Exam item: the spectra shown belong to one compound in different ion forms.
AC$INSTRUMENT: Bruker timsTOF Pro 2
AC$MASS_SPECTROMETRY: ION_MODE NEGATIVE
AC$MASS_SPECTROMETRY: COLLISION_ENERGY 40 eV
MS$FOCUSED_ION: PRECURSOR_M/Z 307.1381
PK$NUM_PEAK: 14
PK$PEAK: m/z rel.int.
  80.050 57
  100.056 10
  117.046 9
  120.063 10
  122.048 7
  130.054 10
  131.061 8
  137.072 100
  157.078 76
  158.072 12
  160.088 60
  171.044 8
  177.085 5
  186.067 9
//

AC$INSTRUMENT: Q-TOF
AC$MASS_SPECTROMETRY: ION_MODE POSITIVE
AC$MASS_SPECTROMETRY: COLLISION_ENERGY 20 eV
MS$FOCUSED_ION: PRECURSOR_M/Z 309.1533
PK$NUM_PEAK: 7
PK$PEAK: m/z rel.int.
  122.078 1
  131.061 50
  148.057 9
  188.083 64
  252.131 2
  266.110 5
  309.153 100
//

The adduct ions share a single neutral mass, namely 308.1454 from 307.1381 as [M-H]-, 308.1460 from 309.1533 as [M+H]+.
Neutral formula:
C15H18F2N4O
Determine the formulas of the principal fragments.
from the [M+H]+ precursor, 266.110 C13H14F2N3O+; 188.083 C10H10N3O+; 148.057 C6H8F2NO+; 131.061 C5H8FN2O+
Inferred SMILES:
CN(Cc1nc2ccccc2[nH]1)C(=O)N1CCC(F)(F)CC1
Compound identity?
N-[(1H-1,3-benzodiazol-2-yl)methyl]-4,4-difluoro-N-methylpiperidine-1-carboxamide
